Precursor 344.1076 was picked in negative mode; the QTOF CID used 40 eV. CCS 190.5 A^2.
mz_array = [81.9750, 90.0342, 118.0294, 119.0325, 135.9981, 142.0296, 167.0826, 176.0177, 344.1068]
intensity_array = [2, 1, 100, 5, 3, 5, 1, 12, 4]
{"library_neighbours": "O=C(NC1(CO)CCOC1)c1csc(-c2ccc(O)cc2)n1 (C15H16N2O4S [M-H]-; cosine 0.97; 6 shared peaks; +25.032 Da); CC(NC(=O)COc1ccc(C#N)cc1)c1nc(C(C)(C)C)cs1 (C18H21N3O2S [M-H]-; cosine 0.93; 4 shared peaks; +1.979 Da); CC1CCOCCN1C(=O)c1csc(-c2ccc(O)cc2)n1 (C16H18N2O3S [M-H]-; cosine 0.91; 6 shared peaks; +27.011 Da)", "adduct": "[M-H]-", "neutral_mass": "345.1147", "candidate_formulas": "C17H19N3O3S (+0.5 ppm), C13H22ClF2NO5 (-1.7 ppm), C18H20NO4P (+5.5 ppm), C9H24ClN7OS2 (-6.8 ppm); 70 CHNOPSFCl formulas within 10 ppm", "formula": "C17H19N3O3S", "rdbe": "10", "smiles": "CNC(=O)C1(NC(=O)c2csc(-c3ccc(O)cc3)n2)CCCC1", "name": "2-(4-hydroxyphenyl)-N-[1-(methylcarbamoyl)cyclopentyl]-1,3-thiazole-4-carboxamide"}
